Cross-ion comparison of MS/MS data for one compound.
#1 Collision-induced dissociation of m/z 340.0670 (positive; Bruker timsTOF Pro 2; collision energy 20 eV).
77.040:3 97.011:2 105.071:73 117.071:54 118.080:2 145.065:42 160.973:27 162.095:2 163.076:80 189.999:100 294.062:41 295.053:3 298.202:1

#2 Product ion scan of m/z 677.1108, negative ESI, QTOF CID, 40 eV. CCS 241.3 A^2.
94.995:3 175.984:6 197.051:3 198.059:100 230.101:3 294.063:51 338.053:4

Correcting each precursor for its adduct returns 339.0597 from 340.0670 as [M+H]+; 339.0590 from 677.1108 as [2M-H]-.
Formula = C15H17NO4S2
Fragments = from the [2M-H]- precursor, 338.053 C15H16NO4S2-; 294.063 C14H16NO2S2-; 198.059 C9H12NO2S-; 175.984 C5H6NO2S2-
Smiles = Cc1ccc(S(=O)(=O)NCCc2ccc(CC(=O)O)cc2)s1
